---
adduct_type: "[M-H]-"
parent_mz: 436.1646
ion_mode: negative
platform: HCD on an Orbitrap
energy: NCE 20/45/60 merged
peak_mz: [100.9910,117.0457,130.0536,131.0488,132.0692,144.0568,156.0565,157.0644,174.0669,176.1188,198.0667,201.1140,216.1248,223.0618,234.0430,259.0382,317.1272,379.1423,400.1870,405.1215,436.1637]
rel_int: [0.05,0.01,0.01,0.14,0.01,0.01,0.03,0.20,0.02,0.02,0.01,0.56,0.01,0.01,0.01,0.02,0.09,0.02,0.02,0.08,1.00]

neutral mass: 437.1731
precursor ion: C22H23ClN7O-
fragments: 405.1215 C21H18ClN6O-; 201.1140 C11H13N4-
formula: C22H24ClN7O
smiles: CNC(=O)c1ccccc1Nc1nc(Nc2ccc(N3CCNCC3)cc2)ncc1Cl
